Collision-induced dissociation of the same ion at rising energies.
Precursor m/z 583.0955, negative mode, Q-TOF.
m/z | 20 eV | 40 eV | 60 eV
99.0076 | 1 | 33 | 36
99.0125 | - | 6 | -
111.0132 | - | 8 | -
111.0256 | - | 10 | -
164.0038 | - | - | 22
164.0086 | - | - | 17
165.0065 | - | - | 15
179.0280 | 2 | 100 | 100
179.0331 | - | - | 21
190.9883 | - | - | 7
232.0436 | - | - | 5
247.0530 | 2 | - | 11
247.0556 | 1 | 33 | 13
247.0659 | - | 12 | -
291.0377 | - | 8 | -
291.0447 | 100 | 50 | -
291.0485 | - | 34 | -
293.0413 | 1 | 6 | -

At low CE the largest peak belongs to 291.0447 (C13H11N2O4S-); by high CE, 179.0280 (C8H7N2OS-) is largest.
Ion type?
[2M-H]-
Give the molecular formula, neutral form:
C13H12N2O4S
Suggested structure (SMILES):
O=C1CC(C(=O)O)CN1c1nc2ccc(OC)cc2s1
